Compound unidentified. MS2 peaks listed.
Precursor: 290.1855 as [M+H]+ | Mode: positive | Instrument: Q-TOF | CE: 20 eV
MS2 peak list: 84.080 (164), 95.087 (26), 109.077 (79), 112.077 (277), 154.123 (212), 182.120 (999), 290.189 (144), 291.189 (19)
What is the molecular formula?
C16H23N3O2
Substructure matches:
amide; pyridine; piperidine
What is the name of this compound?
N-methyl-1-(2-methylpropanoyl)-N-(pyridin-2-yl)piperidine-3-carboxamide
Proposed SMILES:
CC(C)C(=O)N1CCCC(C(=O)N(C)c2ccccn2)C1
